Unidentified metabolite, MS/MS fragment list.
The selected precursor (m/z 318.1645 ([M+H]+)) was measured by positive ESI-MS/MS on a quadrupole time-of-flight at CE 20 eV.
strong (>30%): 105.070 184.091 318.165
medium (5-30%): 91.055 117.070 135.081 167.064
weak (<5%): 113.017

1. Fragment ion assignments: 184.091 C8H14N3S+, 167.064 C8H11N2S+, 135.081 C9H11O+, 117.070 C9H9+, 105.070 C8H9+, 91.055 C7H7+
2. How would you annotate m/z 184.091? C8H14N3S+
3. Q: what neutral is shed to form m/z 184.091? C9H10O
4. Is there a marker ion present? 91.055 = benzyl/tropylium
5. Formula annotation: C17H23N3OS
6. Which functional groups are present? alcohol, secondary amine, benzene ring, piperidine, thiazole
7. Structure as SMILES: OCCC(NC1CCN(c2nccs2)CC1)c1ccccc1
